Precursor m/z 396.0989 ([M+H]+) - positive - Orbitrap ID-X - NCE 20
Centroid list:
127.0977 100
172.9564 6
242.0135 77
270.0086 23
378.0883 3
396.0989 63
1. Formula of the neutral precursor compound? C17H19Cl2N5O2
2. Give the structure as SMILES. Cc1nnc(CNC(=O)C2CCCN2C(=O)c2cc(Cl)ccc2Cl)n1C
